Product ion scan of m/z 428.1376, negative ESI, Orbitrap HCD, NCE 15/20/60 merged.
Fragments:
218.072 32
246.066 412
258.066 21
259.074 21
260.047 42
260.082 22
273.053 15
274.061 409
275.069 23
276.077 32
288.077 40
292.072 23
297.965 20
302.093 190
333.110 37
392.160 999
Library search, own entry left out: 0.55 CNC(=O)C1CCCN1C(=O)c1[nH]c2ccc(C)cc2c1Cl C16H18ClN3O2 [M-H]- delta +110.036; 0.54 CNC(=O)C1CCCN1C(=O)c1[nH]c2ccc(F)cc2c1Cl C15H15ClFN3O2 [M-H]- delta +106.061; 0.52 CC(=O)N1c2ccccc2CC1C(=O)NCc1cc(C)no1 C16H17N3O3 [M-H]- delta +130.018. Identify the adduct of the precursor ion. [M+Cl]-. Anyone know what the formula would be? C22H23N3O4. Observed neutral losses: ClH (hydrogen chloride) to 392.160. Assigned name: Erlotinib. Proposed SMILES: C#Cc1cccc(Nc2ncnc3cc(OCCOC)c(OCCOC)cc23)c1.
